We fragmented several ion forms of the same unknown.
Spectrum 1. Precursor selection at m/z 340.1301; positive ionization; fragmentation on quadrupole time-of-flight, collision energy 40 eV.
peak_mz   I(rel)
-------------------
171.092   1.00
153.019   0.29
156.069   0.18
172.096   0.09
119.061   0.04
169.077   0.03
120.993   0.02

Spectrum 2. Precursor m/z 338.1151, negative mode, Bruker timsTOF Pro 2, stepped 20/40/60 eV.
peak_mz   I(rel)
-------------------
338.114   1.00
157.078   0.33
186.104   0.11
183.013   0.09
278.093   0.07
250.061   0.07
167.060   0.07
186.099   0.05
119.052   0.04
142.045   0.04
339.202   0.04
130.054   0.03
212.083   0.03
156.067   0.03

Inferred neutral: 339.1228 from 340.1301 as [M+H]+; 339.1224 from 338.1151 as [M-H]-
{"formula": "C18H17N3O4", "fragments": "from the [M+H]+ precursor, 171.092 C11H11N2+; 169.077 C11H9N2+; 156.069 C10H8N2+; 153.019 C7H5O4+; 119.061 C7H7N2+", "smiles": "COC(=O)c1coc(C(=O)N2CCCC2c2nc3ccccc3[nH]2)c1", "name": "methyl 5-[2-(1H-1,3-benzodiazol-2-yl)pyrrolidine-1-carbonyl]furan-3-carboxylate"}
